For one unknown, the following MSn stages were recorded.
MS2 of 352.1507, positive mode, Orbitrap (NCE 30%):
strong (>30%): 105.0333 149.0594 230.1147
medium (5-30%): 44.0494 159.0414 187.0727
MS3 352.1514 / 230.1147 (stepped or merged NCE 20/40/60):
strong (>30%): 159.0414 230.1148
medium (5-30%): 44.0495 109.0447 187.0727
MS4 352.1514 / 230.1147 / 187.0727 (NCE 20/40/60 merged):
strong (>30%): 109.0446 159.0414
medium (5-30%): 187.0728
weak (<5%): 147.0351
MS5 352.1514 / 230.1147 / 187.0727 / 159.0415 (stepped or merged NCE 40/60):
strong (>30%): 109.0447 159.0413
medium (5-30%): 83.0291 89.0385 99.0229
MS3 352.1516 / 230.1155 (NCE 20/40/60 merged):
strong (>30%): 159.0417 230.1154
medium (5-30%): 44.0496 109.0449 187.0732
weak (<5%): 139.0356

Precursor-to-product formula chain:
C19H21F3NO2+, minus C7H6O2 gives C12H15F3N+, minus C2H5N gives C10H10F3+, minus C2H4 gives C8H6F3+
Adduct: [M+H]+
Formula: C19H20F3NO2
Class: Benzene and substituted derivatives / Benzoic acids and derivatives
Name: benfluorex
Smiles: CC(Cc1cccc(C(F)(F)F)c1)NCCOC(=O)c1ccccc1
